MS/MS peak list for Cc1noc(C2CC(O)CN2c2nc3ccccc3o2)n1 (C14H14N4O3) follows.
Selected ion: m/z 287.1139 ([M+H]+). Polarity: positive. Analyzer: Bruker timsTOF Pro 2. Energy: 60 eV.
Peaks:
M/Z, RA, assignment
90.034, 11, C6H4N+
93.034, 26, 
93.045, 15, C5H5N2+
120.045, 11, C7H6NO+
130.066, 10, 
133.053, 20, 
147.056, 76, C8H7N2O+
156.068, 15, C10H8N2+
157.077, 23, C10H9N2+
158.061, 18, C10H8NO+
159.057, 24, C9H7N2O+
185.072, 100, C11H9N2O+
CCS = 162.7
